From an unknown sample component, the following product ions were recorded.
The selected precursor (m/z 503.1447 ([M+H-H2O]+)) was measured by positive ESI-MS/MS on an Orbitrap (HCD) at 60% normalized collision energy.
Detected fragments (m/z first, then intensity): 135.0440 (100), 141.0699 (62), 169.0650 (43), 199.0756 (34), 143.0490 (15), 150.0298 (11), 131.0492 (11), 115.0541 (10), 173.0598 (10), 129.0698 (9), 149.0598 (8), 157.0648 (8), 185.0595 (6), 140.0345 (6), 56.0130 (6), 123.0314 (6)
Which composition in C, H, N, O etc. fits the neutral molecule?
C27H24N2O9
How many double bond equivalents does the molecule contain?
17
What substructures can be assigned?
alcohol; nitro; carbamate; benzene ring; piperidine
Putative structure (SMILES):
O=C(Oc1ccc([N+](=O)[O-])cc1)N1CCC(C(O)(c2ccc3c(c2)OCO3)c2ccc3c(c2)OCO3)CC1
